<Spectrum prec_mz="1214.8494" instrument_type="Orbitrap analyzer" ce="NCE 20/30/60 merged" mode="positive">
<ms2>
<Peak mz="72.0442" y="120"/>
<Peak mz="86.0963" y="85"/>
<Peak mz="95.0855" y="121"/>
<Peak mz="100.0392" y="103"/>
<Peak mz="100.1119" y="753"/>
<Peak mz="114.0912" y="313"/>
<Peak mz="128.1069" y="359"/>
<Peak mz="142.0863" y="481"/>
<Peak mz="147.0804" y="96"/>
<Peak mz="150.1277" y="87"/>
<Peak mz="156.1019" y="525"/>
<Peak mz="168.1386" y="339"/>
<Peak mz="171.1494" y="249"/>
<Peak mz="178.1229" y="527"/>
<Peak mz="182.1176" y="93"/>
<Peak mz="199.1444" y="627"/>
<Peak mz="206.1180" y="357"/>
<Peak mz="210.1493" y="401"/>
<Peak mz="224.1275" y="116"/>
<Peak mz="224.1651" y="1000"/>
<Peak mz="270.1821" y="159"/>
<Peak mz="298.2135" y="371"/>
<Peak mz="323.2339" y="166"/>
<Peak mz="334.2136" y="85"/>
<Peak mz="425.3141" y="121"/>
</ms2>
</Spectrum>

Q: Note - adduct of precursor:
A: [M+H]+
Q: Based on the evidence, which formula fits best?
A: C63H111N11O12
Q: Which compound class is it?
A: Peptoid-peptide hybrids
Q: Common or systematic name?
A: Voclosporin
Q: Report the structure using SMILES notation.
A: C=CC=CCC(C)C(O)C1C(=O)NC(CC)C(=O)N(C)CC(=O)N(C)C(CC(C)C)C(=O)NC(C(C)C)C(=O)N(C)C(CC(C)C)C(=O)NC(C)C(=O)NC(C)C(=O)N(C)C(CC(C)C)C(=O)N(C)C(CC(C)C)C(=O)N(C)C(C(C)C)C(=O)N1C
